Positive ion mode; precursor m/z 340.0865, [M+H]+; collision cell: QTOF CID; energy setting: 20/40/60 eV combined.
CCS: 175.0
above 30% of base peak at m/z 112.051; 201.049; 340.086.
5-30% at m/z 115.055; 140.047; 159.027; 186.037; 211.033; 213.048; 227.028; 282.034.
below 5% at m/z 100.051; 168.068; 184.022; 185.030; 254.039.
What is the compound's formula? C16H13N5O2S
Substructures: amide, benzene ring, thiazole
What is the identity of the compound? 2-(4-methyl-5-oxo-4,5-dihydro-1H-1,2,4-triazol-1-yl)-N-{naphtho[1,2-d][1,3]thiazol-2-yl}acetamide
Propose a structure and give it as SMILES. Cn1cnn(CC(=O)Nc2nc3c(ccc4ccccc43)s2)c1=O
